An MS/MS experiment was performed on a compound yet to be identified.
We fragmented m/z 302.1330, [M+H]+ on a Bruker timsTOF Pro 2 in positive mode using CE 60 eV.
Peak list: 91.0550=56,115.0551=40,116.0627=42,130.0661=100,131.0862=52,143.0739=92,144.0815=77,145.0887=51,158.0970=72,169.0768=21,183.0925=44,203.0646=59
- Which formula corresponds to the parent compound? C16H19N3OS
- SMILES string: Cc1cc(C)cc(-n2ccnc2SCC(=O)NC2CC2)c1
